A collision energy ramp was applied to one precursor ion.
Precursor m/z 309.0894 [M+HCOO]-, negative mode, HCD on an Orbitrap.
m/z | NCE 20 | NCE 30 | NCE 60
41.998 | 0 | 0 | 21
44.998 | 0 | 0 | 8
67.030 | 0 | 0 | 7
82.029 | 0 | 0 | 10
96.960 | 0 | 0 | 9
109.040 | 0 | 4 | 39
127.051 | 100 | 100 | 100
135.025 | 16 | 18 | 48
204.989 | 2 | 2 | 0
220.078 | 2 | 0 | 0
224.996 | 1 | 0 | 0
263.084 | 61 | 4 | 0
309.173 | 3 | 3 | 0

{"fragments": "263.084 C13H12FN2O3-, 135.025 C8H4FO-, 127.051 C5H7N2O2-, 109.040 C5H5N2O-, 82.029 C4H4NO-, 41.998 CNO-", "formula": "C13H13FN2O3", "smiles": "O=C1CCC(NC(=O)Cc2ccc(F)cc2)C(=O)N1"}
